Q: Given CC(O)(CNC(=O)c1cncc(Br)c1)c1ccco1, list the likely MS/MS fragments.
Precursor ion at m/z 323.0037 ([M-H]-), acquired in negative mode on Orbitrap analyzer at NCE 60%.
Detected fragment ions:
No.;m/e;Abundance
1;78.9183;100
2;98.0242;20
3;70.0293;20
4;41.9981;11
5;76.0187;5
6;67.0184;4
7;133.0402;3
8;121.0402;3
